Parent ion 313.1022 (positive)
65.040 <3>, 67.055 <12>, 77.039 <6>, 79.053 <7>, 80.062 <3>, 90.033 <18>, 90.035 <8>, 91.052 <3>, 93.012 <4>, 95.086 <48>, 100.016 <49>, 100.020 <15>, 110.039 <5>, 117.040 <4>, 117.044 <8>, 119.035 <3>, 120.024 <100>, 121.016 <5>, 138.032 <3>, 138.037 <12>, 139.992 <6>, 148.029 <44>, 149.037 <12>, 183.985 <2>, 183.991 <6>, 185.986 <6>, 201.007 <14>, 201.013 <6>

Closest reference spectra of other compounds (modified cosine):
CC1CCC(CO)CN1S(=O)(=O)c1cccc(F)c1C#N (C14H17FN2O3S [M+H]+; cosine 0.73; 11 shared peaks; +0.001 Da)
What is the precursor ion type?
[M+H]+
Monoisotopic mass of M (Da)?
312.0944
Give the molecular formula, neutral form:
C14H17FN2O3S
Rings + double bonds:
7
Structure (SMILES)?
CC1(CO)CCCC1NS(=O)(=O)c1cccc(F)c1C#N
Which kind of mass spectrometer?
Bruker timsTOF Pro 2
CE:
60 eV
CCS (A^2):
161.4
